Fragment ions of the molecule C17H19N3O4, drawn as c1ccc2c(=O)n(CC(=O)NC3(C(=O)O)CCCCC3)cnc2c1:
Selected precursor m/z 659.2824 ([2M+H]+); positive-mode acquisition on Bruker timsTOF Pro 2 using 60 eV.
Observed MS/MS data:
> 81.069	0.059 C6H9+
> 98.099	0.105
> 147.056	0.225 C8H7N2O+
> 152.106	0.114 C9H14NO+
> 176.052	0.278
> 187.050	0.471 C10H7N2O2+
> 204.075	0.181 C10H10N3O2+
> 330.146	1.000 C17H20N3O4+
CCS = 245.1
